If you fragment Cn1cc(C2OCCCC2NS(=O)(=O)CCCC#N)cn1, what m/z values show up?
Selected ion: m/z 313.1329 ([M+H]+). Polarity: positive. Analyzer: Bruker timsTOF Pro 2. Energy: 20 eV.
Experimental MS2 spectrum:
"313.1338","100"[C13H21N4O3S+] "231.0803","63"[C9H15N2O3S+] "98.0608","61"[C5H8NO+] "165.1033","28"[C9H13N2O+] "167.1189","23"[C9H15N2O+] "83.0612","21"[C4H7N2+] "99.0682","21" "181.1216","15" "138.0799","15"[C7H10N2O+] "213.0702","13"[C9H13N2O2S+] "150.0921","5"[C9H12NO+] "83.0500","4"[C5H7O+] "201.0695","4"[C8H13N2O2S+] "149.1088","4"[C9H13N2+] "185.0389","2"[C7H9N2O2S+]
Ion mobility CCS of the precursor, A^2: 164.6
